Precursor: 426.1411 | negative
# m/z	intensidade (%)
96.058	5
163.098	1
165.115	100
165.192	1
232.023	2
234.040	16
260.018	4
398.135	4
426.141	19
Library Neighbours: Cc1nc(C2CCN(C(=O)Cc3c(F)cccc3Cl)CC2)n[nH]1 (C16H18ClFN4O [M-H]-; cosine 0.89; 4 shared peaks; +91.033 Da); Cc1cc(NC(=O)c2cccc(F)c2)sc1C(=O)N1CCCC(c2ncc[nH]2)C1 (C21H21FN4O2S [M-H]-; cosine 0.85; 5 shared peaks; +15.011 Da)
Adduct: [M-H]-
Neutral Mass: 427.1478
Candidate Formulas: C21H22FN5O2S (+1.3 ppm), C18H26ClF4N3S (+2.7 ppm), C14H27FN5O5PS (+6.8 ppm); 178 CHNOPSFCl formulas within 10 ppm
Formula: C21H22FN5O2S
Smiles: Cc1nc(C2CCCN(C(=O)c3sc(NC(=O)c4cccc(F)c4)cc3C)C2)n[nH]1
Instrument: Bruker timsTOF Pro 2
Collision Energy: 40 eV
Ccs: 205.1
